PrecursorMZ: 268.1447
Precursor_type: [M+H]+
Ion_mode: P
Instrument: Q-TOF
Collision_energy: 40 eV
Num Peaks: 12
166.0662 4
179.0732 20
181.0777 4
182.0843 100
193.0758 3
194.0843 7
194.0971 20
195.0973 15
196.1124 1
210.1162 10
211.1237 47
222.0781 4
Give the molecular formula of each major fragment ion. 222.0781 C14H10N2O+, 211.1237 C14H15N2+, 210.1162 C14H14N2+, 194.0971 C14H12N+, 194.0843 C13H10N2+, 182.0843 C12H10N2+, 179.0732 C13H9N+, 166.0662 C12H8N+. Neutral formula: C16H17N3O. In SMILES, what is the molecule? CCn1c2ccccc2c2cc(NC(=O)CN)ccc21.
